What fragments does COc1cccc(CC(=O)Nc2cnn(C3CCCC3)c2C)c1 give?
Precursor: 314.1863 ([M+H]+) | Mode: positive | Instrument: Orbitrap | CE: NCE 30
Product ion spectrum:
    81.045 (5)
    98.071 (93)
    121.065 (19)
    125.070 (4)
    176.118 (100)
    185.060 (22)
    246.124 (91)
    314.187 (10)
